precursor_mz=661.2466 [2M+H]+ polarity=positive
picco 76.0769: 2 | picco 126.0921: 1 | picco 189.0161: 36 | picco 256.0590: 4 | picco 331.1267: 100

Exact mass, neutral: 330.1191. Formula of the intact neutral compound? C15H17F3N2O3. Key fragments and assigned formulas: 331.1267 C15H18F3N2O3+; 189.0161 C8H4F3O2+. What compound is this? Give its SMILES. CN1CCOC2CN(C(=O)c3ccccc3OC(F)(F)F)CC21. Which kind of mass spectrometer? Bruker timsTOF Pro 2. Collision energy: 20/40/60 eV combined. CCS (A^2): 245.2.
